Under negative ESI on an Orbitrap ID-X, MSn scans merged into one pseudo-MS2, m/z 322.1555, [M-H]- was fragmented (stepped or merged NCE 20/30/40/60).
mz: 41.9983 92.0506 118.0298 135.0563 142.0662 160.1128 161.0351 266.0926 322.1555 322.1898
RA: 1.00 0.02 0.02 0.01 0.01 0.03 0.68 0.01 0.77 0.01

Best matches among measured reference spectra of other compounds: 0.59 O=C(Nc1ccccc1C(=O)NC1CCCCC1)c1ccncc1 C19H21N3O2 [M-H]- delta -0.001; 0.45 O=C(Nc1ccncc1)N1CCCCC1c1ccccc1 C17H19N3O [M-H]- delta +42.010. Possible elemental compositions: C19H21N3O2 (-1.9 ppm), C12H26FN5S2 (+4.4 ppm), C14H24F3N3S (-4.7 ppm); 15 CHNOPSFCl formulas within 5 ppm. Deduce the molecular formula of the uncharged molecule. C19H21N3O2. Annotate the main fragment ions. 161.0351 C8H5N2O2-, 160.1128 C11H14N-, 41.9983 CNO-. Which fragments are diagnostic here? 41.9983 = cyanate. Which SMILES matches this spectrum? CC1(C)CN(C(=O)Nc2cccc(C(N)=O)c2)C1c1ccccc1.
